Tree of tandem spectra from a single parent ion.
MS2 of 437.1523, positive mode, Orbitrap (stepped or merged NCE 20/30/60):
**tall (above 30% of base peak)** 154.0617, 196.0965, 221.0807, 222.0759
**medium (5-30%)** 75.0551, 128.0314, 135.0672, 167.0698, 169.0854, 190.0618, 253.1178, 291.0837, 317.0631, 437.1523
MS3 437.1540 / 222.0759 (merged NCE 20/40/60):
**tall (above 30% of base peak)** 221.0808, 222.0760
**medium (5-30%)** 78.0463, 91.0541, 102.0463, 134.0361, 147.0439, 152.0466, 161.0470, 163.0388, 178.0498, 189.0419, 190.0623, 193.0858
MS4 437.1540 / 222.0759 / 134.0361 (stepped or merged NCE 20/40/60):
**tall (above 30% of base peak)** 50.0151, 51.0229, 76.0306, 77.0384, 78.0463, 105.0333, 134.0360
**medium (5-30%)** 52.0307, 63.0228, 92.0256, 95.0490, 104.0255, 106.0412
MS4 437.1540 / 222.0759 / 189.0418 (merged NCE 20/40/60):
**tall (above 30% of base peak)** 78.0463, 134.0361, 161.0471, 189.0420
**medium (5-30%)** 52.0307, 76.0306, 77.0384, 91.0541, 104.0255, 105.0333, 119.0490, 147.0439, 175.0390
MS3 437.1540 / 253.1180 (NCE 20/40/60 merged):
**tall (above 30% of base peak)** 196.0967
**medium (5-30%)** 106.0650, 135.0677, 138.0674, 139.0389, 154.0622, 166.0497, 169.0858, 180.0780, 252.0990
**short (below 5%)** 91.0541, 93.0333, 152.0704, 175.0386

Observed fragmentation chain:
C18H24F3N2O7+, minus C7H12F3NO3 gives C11H12NO4+, minus C3H6NO2 gives C8H6O2+
C18H24F3N2O7+, minus C7H12F3NO3 gives C11H12NO4+, minus CH5O gives C10H7NO3+
C18H24F3N2O7+, minus C6H7F3O3 gives C12H17N2O4+
{"adduct": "[M+H]+", "formula": "C18H23F3N2O7", "smiles": "CCOC(=O)C1C(c2cc(OC)c(OC)c(OC)c2)NC(=O)N(C)C1(O)C(F)(F)F"}
